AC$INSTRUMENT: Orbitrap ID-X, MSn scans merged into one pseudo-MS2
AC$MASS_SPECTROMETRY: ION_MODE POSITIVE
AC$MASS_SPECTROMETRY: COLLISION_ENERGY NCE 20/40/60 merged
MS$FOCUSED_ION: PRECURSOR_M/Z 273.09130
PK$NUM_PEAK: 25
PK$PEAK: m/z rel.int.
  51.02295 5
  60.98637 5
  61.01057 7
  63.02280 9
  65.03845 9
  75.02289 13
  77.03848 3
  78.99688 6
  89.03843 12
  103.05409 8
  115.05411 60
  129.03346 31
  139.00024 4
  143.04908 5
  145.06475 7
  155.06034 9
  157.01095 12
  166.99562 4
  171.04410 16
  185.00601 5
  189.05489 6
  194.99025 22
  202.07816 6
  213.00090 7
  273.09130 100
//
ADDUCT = [M+H]+
CANDIDATE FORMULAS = C19H12O2 (+1.1 ppm), C11H13F5O2 (+1.7 ppm), C13H18Cl2N2 (-2.5 ppm), C11H16N2O4S (+3.5 ppm), C8H15ClF2N4O2 (-4.2 ppm); 20 CHNOPSFCl formulas within 5 ppm
FORMULA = C19H12O2
FRAGMENTS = 77.03848 C6H5+; 75.02289 C6H3+
DIAGNOSTIC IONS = 77.03848 = phenyl
GROUPS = benzene ring
SMILES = c1(-c2ccccc2)cc(=O)c2c(ccc3ccccc32)o1
NAME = beta-naphthoflavone
